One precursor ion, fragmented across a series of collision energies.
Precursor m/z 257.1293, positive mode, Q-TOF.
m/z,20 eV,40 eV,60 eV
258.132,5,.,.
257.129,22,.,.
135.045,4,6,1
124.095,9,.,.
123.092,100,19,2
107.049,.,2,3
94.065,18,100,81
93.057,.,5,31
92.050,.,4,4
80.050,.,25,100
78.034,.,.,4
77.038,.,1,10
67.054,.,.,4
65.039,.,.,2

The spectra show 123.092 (C7H11N2+) as the strongest signal at low energy, with 80.050 (C5H6N+) taking its place at high energy.
{"adduct": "[M+H]+", "fragments": "123.092 C7H11N2+, 94.065 C6H8N+, 93.057 C6H7N+, 80.050 C5H6N+, 77.038 C6H5+", "formula": "C15H16N2O2", "smiles": "C(=O)(c1cc(C)ccc1O)N(C)Cc1cccnc1"}
